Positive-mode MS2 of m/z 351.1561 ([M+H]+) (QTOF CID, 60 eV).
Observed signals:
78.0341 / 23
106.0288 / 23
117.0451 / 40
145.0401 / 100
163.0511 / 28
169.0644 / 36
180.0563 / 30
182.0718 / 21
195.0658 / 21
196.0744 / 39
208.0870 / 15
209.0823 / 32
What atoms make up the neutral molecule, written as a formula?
C18H18N6O2
List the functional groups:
amide, aniline nitrogen, pyridine, pyrrolidine
Please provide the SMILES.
Cc1noc(-c2cccnc2NC2CCN(C(=O)c3ccncc3)C2)n1
